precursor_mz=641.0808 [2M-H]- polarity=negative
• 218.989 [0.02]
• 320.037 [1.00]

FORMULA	C12H16ClNO5S
INSTRUMENT	Bruker timsTOF Pro 2
COLLISION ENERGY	20 eV
CCS	228.6
